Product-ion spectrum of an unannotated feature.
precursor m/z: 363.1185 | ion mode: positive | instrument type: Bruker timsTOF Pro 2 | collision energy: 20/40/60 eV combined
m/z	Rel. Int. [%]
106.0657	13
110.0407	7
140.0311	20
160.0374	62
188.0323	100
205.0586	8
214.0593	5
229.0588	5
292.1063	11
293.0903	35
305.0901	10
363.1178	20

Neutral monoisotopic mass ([M+H]+): 363.1185 - 1.0073 = 362.1112 Da
116 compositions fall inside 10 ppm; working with C16H13F3N6O (+2.6 ppm; RDBE 12).
Observed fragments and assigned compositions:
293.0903 C15H12F3N2O+, loss of CH2N4
205.0586 C8H8F3N2O+, loss of C8H6N4
188.0323 C8H5F3NO+, loss of C8H9N5
160.0374 C7H5F3N+, loss of C9H9N5O
140.0311 C7H4F2N+, loss of C9H10FN5O
Which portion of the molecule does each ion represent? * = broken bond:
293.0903 *C(NC(=O)c1ccc(C(F)(F)F)nc1C)c1ccccc1
205.0586 *NC(=O)c1ccc(C(F)(F)F)nc1C
188.0323 *C(=O)c1ccc(C(F)(F)F)nc1C
160.0374 *c1ccc(C(F)(F)F)nc1C
Structure: Cc1nc(C(F)(F)F)ccc1C(=O)NC(c1ccccc1)c1nnn[nH]1 (C16H13F3N6O).
